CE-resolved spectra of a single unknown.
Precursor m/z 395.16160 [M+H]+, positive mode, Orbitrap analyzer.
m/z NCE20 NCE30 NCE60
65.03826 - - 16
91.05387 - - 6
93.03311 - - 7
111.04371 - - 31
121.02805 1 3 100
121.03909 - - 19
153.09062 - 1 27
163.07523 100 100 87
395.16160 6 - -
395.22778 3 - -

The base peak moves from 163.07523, C10H11O2+, at the lowest energy to 121.02805, C7H5O2+, at the highest.
Assign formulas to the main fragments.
163.07523 C10H11O2+, 121.02805 C7H5O2+, 65.03826 C5H5+
Based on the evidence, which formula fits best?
C22H22N2O5
Tentative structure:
CCCOc1cccc(C(=O)Nc2cc(NC(=O)c3ccco3)ccc2OC)c1
